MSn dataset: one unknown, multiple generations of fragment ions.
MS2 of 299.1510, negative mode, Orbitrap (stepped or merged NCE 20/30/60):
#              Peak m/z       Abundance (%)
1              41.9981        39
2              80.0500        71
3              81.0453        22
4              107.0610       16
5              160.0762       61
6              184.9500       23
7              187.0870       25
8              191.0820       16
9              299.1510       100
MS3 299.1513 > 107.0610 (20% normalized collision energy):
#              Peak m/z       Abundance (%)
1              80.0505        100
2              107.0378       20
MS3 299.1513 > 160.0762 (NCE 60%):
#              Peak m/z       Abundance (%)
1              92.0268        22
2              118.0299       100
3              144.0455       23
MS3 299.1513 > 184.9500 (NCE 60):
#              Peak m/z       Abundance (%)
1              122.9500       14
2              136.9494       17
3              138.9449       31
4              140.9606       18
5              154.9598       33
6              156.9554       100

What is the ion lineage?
C16H19N4O2- -(C6H9N3O)-> C10H10NO-
Note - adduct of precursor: [M-H]-. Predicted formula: C16H20N4O2. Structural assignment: COc1cccc(N2CCN(C(=O)c3[nH]ncc3C)CC2)c1.
